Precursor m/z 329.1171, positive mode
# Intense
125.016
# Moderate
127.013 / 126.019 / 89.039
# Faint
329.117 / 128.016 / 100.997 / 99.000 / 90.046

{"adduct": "[M+H]+", "candidate_formulas": "C13H26FO2PS2 (+0.7 ppm), C17H17ClN4O (+2.2 ppm), C12H23ClFN2O3P (-6.3 ppm), C16H21ClO5 (+6.3 ppm); 67 CHNOPSFCl formulas within 10 ppm", "formula": "C17H17ClN4O", "fragments": "125.016 C7H6Cl+, 89.039 C7H5+", "diagnostic_ions": "125.016 = chlorobenzyl", "smiles": "CC1CC(C#N)(C(=O)Nc2cnn(Cc3ccc(Cl)cc3)c2)C1", "instrument": "Bruker timsTOF Pro 2", "collision_energy": "stepped 20/40/60 eV", "ccs": "190.3"}
